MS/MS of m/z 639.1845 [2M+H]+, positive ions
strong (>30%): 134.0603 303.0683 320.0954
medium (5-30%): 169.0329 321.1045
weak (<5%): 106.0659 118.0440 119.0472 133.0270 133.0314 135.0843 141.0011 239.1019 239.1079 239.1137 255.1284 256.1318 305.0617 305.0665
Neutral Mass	319.0878
Formula	C16H17NO4S
Smiles	CCOc1ccc(S(=O)(=O)Cc2cccc(C(N)=O)c2)cc1
Instrument	Bruker timsTOF Pro 2
Collision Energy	stepped 20/40/60 eV
Ccs	257.2
